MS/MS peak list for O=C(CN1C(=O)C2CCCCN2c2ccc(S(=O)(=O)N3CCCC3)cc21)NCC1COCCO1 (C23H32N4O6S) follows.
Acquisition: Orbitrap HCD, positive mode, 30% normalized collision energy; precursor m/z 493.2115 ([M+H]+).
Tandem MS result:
M/Z	abundance	Annotation
187.1232	19	C12H15N2+
243.1130	22	C14H15N2O2+
301.1426	5
307.0752	8
320.1432	100	C16H22N3O2S+
332.1431	5	C17H22N3O2S+
374.1715	11
376.1330	20	C18H22N3O4S+
